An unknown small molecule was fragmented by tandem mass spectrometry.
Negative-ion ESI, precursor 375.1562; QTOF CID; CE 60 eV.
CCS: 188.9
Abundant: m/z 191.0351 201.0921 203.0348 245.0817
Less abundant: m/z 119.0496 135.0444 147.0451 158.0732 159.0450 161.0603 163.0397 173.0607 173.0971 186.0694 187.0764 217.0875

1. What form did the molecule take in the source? [M-H]-
2. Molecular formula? C19H24N2O6
3. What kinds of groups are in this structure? lactone; amide; phenol; methoxy; benzene ring
4. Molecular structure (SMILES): COc1c(C)c2c(c(O)c1CC=C(C)CCC(=O)NCC(N)=O)C(=O)OC2
